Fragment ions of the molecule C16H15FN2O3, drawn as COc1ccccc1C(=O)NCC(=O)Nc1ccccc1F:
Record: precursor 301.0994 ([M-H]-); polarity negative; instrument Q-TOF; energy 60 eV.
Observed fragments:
90.0348(26%) = C6H4N-, 110.0403(100%) = C6H5FN-, 117.0332(8%) = C8H5O-, 118.0296(41%) = C7H4NO-, 118.0340(7%), 118.0403(9%), 119.0501(11%) = C8H7O-
Ion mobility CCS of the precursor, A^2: 170.3
